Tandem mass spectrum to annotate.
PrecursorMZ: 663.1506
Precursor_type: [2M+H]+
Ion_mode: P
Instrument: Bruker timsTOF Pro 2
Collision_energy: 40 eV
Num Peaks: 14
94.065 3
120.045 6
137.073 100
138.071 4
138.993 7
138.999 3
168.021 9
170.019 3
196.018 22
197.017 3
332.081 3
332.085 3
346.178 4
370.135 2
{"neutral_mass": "331.0724", "precursor_ion": "C32H29Cl2N6O6+", "fragments": "168.021 C8H7ClNO+, 138.993 C7H4ClO+, 120.045 C7H6NO+", "formula": "C16H14ClN3O3", "rdbe": "11", "groups": "amide, benzene ring, aryl chloride", "smiles": "NC(=O)c1ccc(NC(=O)CNC(=O)c2cccc(Cl)c2)cc1"}
